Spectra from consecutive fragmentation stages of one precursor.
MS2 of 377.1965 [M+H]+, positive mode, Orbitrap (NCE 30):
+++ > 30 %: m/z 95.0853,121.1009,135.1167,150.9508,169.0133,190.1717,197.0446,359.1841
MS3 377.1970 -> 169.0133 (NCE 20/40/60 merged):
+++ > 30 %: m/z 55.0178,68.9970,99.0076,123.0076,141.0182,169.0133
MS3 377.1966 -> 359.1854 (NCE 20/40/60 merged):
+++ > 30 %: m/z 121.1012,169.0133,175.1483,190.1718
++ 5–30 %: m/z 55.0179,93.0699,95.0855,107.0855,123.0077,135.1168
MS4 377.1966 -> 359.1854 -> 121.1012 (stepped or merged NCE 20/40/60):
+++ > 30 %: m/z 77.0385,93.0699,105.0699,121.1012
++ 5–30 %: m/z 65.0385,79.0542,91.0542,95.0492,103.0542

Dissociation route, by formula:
C21H29O6+ -(C14H24O)-> C7H5O5+
C21H29O6+ -(H2O)-> C21H27O5+ -(C12H14O5)-> C9H13+
Formula: C21H28O6
Smiles: CC12CCC3C(C)(C)C(O)CCC3(C)C1Cc1c(oc(C(=O)O)cc1=O)O2
